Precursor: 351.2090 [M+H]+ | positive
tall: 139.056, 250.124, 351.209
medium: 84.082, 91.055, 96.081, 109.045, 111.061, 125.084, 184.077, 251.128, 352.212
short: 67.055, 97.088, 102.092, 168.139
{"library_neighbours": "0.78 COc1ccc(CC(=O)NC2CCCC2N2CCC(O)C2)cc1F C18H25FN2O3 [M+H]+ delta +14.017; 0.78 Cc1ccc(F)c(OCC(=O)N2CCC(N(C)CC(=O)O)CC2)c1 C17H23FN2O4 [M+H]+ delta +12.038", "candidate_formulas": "C14H31ClN6S (-0.6 ppm), C19H27FN2O3 (+3.3 ppm), C16H32Cl2N4 (+3.8 ppm), C14H27F5N2O2 (+7.0 ppm); 33 CHNOPSFCl formulas within 10 ppm", "formula": "C19H27FN2O3", "precursor_ion": "C19H28FN2O3+", "groups": "amide; methoxy; tertiary amine; benzene ring; pyrrolidine; aryl fluoride", "smiles": "COC1CCN(C2CCCC2NC(=O)COc2cc(C)ccc2F)C1", "instrument": "Bruker timsTOF Pro 2", "collision_energy": "stepped 20/40/60 eV", "ccs": "188.2"}
